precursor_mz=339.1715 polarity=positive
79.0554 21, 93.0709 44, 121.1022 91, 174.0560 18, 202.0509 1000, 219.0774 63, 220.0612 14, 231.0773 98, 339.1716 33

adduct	[M+H]+
formula	C20H22N2O3
smiles	COc1ccc(-c2ocnc2C(=O)N2CC3(CCC3)C2C2CC2)cc1
instrument	Bruker timsTOF Pro 2
collision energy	20 eV
ccs	260.3
